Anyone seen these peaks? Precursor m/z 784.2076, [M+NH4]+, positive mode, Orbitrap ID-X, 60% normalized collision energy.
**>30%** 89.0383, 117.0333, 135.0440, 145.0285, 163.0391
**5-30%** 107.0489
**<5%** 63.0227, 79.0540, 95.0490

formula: C37H34O18
class: Hexacarboxylic acids and derivatives
smiles: CC(C)C(=O)OC(C(=O)O)C(OC(=O)C=Cc1ccc(O)c(O)c1)C(OC(=O)C=Cc1ccc(O)c(O)c1)C(OC(=O)C=Cc1ccc(O)c(O)c1)C(=O)O
